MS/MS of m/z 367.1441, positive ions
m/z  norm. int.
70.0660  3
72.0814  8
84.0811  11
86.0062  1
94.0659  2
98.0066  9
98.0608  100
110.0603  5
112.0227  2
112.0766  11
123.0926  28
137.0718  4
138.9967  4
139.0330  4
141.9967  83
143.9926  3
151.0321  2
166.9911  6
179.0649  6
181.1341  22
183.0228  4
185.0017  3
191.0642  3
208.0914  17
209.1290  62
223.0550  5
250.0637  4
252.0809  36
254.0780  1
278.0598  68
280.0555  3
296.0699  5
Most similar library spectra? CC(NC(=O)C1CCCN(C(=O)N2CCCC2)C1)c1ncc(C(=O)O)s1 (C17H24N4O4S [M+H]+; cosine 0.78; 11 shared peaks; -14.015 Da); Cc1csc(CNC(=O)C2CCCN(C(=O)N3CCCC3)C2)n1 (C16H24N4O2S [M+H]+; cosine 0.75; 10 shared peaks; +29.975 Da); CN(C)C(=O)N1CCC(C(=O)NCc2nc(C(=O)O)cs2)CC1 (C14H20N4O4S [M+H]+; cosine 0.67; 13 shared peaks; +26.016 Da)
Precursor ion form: [M+H]+
Elemental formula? C16H22N4O4S
PRECURSOR_FORMULA: C16H23N4O4S+
Fragment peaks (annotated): 278.0598 C12H12N3O3S+; 252.0809 C11H14N3O2S+; 209.1290 C11H17N2O2+; 141.9967 C5H4NO2S+; 98.0608 C5H8NO+
Do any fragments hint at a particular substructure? 84.0811 = tetrahydropyridinium (piperidine type)
Structural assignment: O=C(O)c1csc(CNC(=O)C2CCCN(C(=O)N3CCCC3)C2)n1
Name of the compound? 2-({[1-(pyrrolidine-1-carbonyl)piperidin-3-yl]formamido}methyl)-1,3-thiazole-4-carboxylic acid
Which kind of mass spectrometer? Bruker timsTOF Pro 2
CE: 40 eV
CCS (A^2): 177.0
